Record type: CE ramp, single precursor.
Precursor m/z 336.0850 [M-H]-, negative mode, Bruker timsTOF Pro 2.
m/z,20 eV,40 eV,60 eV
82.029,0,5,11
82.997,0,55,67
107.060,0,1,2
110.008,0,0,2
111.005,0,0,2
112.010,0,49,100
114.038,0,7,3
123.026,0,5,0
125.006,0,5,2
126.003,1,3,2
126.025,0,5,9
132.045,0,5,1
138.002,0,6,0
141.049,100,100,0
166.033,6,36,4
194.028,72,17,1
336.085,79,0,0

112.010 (C4H4N2S-) becomes the base peak at high energy, while 141.049 (C6H9N2S-) holds that role at low energy.
Formula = C15H19N3O2S2
Smiles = CCc1nc(NC(=O)CCCNC(=O)c2ccsc2)sc1C
